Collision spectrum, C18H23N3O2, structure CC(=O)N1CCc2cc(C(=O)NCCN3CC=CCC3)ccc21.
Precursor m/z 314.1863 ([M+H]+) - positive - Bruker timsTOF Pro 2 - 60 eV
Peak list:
91.054 : 5 <C7H7+>
117.057 : 6 <C8H7N+>
118.065 : 44 <C8H8N+>
146.060 : 100 <C9H8NO+>
188.071 : 5 <C11H10NO2+>
189.102 : 12 <C11H13N2O+>
